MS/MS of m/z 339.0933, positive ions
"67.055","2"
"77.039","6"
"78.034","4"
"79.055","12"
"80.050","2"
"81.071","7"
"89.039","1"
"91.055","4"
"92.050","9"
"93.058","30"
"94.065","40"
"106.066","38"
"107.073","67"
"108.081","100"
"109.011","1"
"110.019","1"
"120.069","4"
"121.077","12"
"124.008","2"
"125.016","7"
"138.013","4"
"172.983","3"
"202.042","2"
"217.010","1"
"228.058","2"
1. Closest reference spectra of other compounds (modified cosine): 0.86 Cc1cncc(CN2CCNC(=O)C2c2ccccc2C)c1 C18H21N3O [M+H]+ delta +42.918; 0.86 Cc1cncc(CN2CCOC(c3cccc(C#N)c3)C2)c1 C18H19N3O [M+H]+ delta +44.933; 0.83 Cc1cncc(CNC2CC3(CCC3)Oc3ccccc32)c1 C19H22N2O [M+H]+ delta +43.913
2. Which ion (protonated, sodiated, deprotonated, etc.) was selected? [M+H]+
3. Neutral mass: 338.0856
4. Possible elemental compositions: C16H19ClN2O2S (+1.3 ppm), C15H24Cl2O2S (-4.1 ppm), C11H19ClF4N2OS (+5.2 ppm), C17H17F2O3P (-6.8 ppm); 101 CHNOPSFCl formulas within 10 ppm
5. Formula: C16H19ClN2O2S
6. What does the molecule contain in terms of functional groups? sulfone; secondary amine; benzene ring; pyridine; aryl chloride
7. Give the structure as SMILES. CCS(=O)(=O)c1cc(Cl)cc(CNCc2ccc(C)nc2)c1
8. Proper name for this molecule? {[3-chloro-5-(ethanesulfonyl)phenyl]methyl}[(6-methylpyridin-3-yl)methyl]amine
9. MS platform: Bruker timsTOF Pro 2
10. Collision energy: 60 eV
11. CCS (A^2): 168.3
